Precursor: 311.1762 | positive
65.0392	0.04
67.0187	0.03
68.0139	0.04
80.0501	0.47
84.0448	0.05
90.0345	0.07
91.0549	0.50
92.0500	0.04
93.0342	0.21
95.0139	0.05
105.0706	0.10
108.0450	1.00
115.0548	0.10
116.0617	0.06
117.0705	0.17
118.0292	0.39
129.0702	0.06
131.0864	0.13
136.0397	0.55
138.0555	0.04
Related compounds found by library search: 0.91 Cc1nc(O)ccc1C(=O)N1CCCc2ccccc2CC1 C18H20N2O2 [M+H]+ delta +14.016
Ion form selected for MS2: [M+H]+
Q: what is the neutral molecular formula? C19H22N2O2
What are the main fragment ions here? 136.0397 C7H6NO2+, 118.0292 C7H4NO+, 108.0450 C6H6NO+, 91.0549 C7H7+, 80.0501 C5H6N+
Which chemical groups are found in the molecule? amide, benzene ring, pyridine
Annotation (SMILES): c1ccccc1C1CCCN(C(=O)c2ccc(O)nc2C)CC1
Which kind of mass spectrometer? Bruker timsTOF Pro 2
Energy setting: 60 eV
CCS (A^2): 269.0
